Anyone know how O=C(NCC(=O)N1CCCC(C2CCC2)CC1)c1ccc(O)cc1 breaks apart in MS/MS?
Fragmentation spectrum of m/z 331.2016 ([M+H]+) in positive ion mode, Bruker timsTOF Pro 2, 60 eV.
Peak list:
> [81.070,2]
> [93.034,33]
> [95.086,7]
> [121.028,100]
> [126.128,4]
> [154.159,30]
Collision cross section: 186.2
